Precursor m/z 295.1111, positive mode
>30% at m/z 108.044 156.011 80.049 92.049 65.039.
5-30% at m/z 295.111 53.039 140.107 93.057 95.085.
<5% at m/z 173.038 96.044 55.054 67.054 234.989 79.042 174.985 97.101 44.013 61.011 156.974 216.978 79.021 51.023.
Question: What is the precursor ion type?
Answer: [M+H]+
Question: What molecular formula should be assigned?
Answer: C14H18N2O3S
Question: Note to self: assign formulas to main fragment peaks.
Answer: 156.011 C6H6NO2S+, 140.107 C8H14NO+, 108.044 C6H6NO+, 93.057 C6H7N+, 92.049 C6H6N+, 80.049 C5H6N+, 65.039 C5H5+, 53.039 C4H5+
Question: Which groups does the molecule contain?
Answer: amide, sulfonamide, pyridine
Question: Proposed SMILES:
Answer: O=C(NS(=O)(=O)Cc1cccnc1)C1CCC2CC2C1
Question: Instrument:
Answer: Orbitrap ID-X, MSn scans merged into one pseudo-MS2
Question: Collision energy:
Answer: merged NCE 20/30/40/60
